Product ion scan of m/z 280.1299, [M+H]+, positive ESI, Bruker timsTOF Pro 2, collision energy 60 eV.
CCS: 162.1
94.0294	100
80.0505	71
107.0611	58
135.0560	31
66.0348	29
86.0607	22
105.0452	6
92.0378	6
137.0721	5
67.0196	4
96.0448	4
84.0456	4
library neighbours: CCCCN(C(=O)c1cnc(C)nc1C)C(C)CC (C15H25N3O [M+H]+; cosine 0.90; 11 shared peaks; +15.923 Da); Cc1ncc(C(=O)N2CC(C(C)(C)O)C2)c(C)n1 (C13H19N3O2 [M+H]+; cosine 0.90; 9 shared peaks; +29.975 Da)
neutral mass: 279.1219
formula: C13H17N3O4
name: 2-[4-(2,4-dimethylpyrimidine-5-carbonyl)morpholin-3-yl]acetic acid
smiles: Cc1ncc(C(=O)N2CCOCC2CC(=O)O)c(C)n1
